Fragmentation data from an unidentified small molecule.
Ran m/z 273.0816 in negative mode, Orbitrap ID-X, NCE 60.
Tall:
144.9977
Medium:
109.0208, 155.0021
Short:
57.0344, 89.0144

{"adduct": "[M-H]-", "formula": "C12H16ClFN2O2", "smiles": "OC1(CCNc2c(F)cncc2Cl)CCOCC1"}
